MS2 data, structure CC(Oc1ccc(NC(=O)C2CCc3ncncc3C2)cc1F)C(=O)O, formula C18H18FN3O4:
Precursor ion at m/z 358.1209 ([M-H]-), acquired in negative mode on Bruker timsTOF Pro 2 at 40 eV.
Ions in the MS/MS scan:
107.0382 7
124.0220 4
125.0281 23
134.0216 4
150.0577 14
152.0151 83
174.0686 4
221.0719 4
223.0879 7
241.0781 20
285.0909 5
286.0992 100
CCS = 199.4
